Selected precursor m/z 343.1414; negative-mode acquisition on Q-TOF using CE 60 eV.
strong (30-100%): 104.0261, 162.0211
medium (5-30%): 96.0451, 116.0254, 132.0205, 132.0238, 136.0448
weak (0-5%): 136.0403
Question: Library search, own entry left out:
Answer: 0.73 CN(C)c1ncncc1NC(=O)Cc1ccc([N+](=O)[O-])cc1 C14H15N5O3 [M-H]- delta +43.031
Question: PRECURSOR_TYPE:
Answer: [M-H]-
Question: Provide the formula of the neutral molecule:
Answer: C17H20N4O4
Question: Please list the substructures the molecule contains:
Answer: amide; nitro; benzene ring; morpholine; pyrazole
Question: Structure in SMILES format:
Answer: Cn1cc(C2(C)CN(C(=O)Cc3cccc([N+](=O)[O-])c3)CCO2)cn1
